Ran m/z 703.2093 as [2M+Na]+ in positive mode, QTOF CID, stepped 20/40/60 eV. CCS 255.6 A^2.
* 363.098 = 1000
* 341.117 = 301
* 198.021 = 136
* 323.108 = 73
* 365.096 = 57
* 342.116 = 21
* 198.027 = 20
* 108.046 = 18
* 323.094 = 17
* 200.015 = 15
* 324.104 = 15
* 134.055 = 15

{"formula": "C15H20N2O5S", "fragments": "198.021 C8H8NO3S+", "smiles": "CC(=O)Nc1ccc(S(=O)(=O)N2CCCC2CCC(=O)O)cc1", "name": "3-[1-(4-acetamidobenzenesulfonyl)pyrrolidin-2-yl]propanoic acid"}
